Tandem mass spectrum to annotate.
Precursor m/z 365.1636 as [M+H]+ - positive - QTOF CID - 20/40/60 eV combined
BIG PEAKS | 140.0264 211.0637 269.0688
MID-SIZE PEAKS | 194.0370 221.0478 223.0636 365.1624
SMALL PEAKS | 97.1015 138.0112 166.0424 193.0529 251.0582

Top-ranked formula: C19H25ClN2O3. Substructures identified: amide, lactam, benzene ring, aryl chloride. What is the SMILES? CC1CCC(OCC(=O)NC2CCN(c3ccccc3Cl)C2=O)CC1. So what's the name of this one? N-[1-(2-chlorophenyl)-2-oxopyrrolidin-3-yl]-2-[(4-methylcyclohexyl)oxy]acetamide.
